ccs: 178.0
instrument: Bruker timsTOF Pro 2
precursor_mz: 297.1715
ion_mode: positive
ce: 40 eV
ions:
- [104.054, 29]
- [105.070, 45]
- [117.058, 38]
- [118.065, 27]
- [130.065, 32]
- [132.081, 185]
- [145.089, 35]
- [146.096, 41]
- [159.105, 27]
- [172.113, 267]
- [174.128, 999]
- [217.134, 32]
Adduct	[M+H]+
Formula	C17H20N4O
Smiles	CC(NC(=O)c1cnccn1)c1cccc(N2CCCC2)c1
